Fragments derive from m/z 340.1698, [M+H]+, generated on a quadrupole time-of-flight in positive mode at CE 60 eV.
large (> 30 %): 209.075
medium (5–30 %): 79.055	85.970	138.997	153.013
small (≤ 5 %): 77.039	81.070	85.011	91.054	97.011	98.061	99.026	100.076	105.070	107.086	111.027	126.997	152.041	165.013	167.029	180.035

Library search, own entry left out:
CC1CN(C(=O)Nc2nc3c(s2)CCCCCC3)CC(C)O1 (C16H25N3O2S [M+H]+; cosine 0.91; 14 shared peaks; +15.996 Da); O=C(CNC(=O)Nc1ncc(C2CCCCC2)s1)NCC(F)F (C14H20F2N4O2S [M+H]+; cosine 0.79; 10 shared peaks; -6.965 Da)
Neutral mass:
339.1617
Elemental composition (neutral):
C16H25N3O3S
Can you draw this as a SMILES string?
COCC1CN(C(=O)Nc2nc3c(s2)CCCCCC3)CCO1
